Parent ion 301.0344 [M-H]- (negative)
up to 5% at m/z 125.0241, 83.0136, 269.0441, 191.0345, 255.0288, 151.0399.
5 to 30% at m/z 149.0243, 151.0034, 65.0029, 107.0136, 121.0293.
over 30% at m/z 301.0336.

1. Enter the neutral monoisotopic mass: 302.0427
2. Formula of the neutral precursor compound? C15H10O7
3. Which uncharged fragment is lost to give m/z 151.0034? C8H6O3
4. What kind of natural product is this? Shikimates and Phenylpropanoids > Flavonoids
5. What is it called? Bracteatin
6. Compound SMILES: c1(O)cc(O)cc2c1C(=O)C(=Cc1cc(O)c(O)c(O)c1)O2
7. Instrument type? Orbitrap ID-X
8. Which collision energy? NCE 20/45/60 merged
